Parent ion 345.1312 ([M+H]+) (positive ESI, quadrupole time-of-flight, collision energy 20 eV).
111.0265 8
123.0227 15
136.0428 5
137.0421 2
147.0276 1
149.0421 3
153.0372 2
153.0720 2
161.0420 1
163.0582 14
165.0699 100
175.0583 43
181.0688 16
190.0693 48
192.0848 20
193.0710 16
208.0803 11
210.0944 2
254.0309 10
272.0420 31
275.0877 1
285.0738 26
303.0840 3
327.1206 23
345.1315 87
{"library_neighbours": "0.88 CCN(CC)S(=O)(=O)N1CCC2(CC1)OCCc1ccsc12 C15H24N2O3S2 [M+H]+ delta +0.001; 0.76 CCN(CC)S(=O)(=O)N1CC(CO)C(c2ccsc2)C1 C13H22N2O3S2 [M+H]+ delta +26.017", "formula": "C15H24N2O3S2", "smiles": "CC(C)N(C)S(=O)(=O)N1CCC2(CC1)OCCc1ccsc12", "name": "N-methyl-N-(propan-2-yl)-4',5'-dihydrospiro[piperidine-4,7'-thieno[2,3-c]pyran]-1-sulfonamide"}
